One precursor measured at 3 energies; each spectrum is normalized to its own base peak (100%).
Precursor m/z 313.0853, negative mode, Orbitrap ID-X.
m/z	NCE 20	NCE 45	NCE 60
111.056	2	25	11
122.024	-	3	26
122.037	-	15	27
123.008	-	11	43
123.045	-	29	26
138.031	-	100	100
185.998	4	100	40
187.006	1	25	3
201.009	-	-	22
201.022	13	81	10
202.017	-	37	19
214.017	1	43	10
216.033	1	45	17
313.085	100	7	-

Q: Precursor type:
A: [M-H]-
Q: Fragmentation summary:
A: 216.033 C8H10NO4S-, 214.017 C8H8NO4S-, 202.017 C7H8NO4S-, 201.022 C8H9O4S-, 201.009 C7H7NO4S-, 187.006 C7H7O4S-, 185.998 C7H6O4S-, 123.045 C7H7O2-
Q: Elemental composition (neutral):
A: C13H18N2O5S
Q: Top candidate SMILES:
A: C1CC1NC(=O)CNS(=O)(=O)c1ccc(OC)c(OC)c1
Q: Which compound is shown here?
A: N-cyclopropyl-2-{[(3,4-dimethoxyphenyl)sulfonyl]amino}acetamide
